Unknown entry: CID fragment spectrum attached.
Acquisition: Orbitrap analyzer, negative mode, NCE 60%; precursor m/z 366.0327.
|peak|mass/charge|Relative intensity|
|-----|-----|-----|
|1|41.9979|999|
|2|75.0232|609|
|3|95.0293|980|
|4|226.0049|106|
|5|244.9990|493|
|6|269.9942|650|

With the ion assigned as [M-H]-, the free molecule has mass 366.0327 + 1.0073 = 367.0400.
Mass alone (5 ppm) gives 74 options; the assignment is C20H11ClFNO3, error -3.2 ppm, RDBE 15.
Here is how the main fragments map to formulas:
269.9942 C14H5ClNO3-, loss of C6H5F
226.0049 C13H5ClNO-, loss of C7H5FO2
95.0293 C6H4F-, loss of C14H6ClNO3
75.0232 C6H3-, loss of C14H7ClFNO3
41.9979 CNO-, loss of C19H10ClFO2; cyanate
Here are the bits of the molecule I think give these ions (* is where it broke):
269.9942 *C(=O)Nc1ccc2c(=O)c3cccc(Cl)c3oc2c1
95.0293 *c1cccc(F)c1
75.0232 *c1cccc(*)c1
Note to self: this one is O=C(Nc1ccc2c(=O)c3cccc(Cl)c3oc2c1)c1cccc(F)c1, C20H11ClFNO3.
